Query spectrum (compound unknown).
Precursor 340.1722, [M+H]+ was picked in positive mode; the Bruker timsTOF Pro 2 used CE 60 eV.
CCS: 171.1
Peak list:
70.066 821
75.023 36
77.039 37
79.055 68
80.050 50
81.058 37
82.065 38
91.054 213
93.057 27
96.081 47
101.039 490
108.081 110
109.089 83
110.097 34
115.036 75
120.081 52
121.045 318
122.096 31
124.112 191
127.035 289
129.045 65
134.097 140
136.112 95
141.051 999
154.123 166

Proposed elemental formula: C18H23F2NO3. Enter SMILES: C1COCC(C2CCCN2C(=O)CCc2cccc(F)c2F)C1O.
